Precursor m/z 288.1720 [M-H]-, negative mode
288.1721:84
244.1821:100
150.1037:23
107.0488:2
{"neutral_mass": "289.1790", "candidate_formulas": "C16H23N3O2 (+0.9 ppm), C9H23N9S (-1.5 ppm), C13H24FN3O3 (-3.1 ppm), C9H20FN9O (+6.2 ppm), C14H22F3N3 (+9.3 ppm); 9 CHNOPSFCl formulas within 10 ppm", "formula": "C16H23N3O2", "fragments": "244.1821 C15H22N3-, 150.1037 C8H12N3-", "smiles": "CCCCc1cc(N2CC(C(=O)O)C(C3CC3)C2)ncn1", "instrument": "Bruker timsTOF Pro 2", "collision_energy": "stepped 20/40/60 eV", "ccs": "183.7"}
